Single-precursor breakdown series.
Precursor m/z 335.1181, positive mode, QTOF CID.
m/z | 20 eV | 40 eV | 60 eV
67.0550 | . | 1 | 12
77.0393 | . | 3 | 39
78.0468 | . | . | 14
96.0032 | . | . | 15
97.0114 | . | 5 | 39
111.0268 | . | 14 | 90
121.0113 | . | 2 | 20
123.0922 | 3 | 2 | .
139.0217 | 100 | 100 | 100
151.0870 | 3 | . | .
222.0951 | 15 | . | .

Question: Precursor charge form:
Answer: [M+H]+
Question: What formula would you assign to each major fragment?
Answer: 222.0951 C12H16NOS+; 139.0217 C7H7OS+; 121.0113 C7H5S+; 111.0268 C6H7S+; 97.0114 C5H5S+; 96.0032 C5H4S+; 67.0550 C5H7+
Question: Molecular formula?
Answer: C15H18N4O3S
Question: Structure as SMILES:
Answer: CCc1ccsc1C(=O)N1CCCC(n2cc(C(=O)O)nn2)C1
Question: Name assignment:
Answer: 1-[1-(3-ethylthiophene-2-carbonyl)piperidin-3-yl]-1H-1,2,3-triazole-4-carboxylic acid
